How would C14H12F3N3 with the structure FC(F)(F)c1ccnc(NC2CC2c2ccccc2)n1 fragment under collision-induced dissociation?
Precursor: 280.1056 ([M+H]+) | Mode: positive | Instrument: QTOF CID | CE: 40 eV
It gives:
BIG PEAKS | 91.055 [C7H7+],115.055 [C9H7+],117.070 [C9H9+]
MID-SIZE PEAKS | 117.026,129.026 [C5H3F2N2+],144.037 [C5H4F2N3+],147.017 [C5H2F3N2+],156.037 [C6H4F2N3+],164.044 [C5H5F3N3+],176.044 [C6H5F3N3+]
SMALL PEAKS | 94.041 [C4H4N3+],102.016,142.066,182.053 [C8H6F2N3+],188.044 [C7H5F3N3+],202.059 [C8H7F3N3+],263.079 [C14H10F3N2+],264.076 [C13H9F3N3+]
